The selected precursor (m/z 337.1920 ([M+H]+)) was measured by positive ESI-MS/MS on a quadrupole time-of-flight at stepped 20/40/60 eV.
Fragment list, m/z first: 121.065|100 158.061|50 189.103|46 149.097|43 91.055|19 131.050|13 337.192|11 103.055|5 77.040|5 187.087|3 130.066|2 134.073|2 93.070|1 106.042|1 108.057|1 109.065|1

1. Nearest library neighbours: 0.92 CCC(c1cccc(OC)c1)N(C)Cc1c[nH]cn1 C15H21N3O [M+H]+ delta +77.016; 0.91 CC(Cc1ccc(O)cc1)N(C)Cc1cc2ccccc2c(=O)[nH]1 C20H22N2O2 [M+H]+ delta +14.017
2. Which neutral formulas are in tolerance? C11H25FN8OS (-2.6 ppm), C21H24N2O2 (+2.8 ppm), C18H25F5 (-8.7 ppm), C11H28N8S2 (-9.3 ppm); 31 CHNOPSFCl formulas within 10 ppm
3. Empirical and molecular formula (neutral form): C21H24N2O2
4. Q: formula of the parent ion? C21H25N2O2+
5. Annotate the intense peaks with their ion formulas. 189.103 C11H13N2O+; 158.061 C10H8NO+; 149.097 C10H13O+; 121.065 C8H9O+; 91.055 C7H7+
6. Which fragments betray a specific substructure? 91.055 = benzyl/tropylium, 77.040 = phenyl
7. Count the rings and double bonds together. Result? 11
8. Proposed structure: CCC(c1cccc(OC)c1)N(C)Cc1cc2ccccc2c(=O)[nH]1
9. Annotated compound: 3-({[1-(3-methoxyphenyl)propyl](methyl)amino}methyl)-1,2-dihydroisoquinolin-1-one
